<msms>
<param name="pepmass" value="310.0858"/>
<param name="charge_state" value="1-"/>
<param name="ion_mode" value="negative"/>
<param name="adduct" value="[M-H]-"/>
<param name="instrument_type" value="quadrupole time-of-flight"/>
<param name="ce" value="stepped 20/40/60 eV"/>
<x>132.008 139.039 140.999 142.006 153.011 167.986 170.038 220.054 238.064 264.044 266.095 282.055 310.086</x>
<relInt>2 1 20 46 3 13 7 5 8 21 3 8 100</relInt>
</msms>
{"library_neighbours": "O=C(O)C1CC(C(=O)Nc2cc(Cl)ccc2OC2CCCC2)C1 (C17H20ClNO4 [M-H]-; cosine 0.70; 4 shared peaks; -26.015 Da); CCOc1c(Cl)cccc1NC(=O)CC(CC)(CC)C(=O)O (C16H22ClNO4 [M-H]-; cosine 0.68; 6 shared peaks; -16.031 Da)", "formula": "C15H18ClNO4", "fragments": "282.055 C13H13ClNO4-; 264.044 C13H11ClNO3-; 238.064 C12H13ClNO2-; 220.054 C12H11ClNO-; 170.038 C8H9ClNO-; 167.986 C7H3ClNO2-; 153.011 C8H6ClO-; 142.006 C6H5ClNO-", "smiles": "CCOc1cc(Cl)ccc1NC(=O)C1CCC(C(=O)O)C1"}
